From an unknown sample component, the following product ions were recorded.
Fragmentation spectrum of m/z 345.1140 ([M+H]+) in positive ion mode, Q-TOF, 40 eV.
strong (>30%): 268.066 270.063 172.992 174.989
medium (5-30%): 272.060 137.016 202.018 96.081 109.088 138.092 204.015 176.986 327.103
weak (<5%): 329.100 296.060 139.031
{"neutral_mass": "344.1058", "precursor_ion": "C16H23Cl2N2O2+", "fragments": "268.066 C14H16Cl2N+; 172.992 C8H7Cl2+; 137.016 C8H6Cl+", "formula": "C16H22Cl2N2O2", "rdbe": "6", "groups": "amide, alcohol, tertiary amine, benzene ring, piperidine, aryl chloride", "smiles": "CNC(=O)CC1(O)CCCN(CCc2c(Cl)cccc2Cl)C1"}
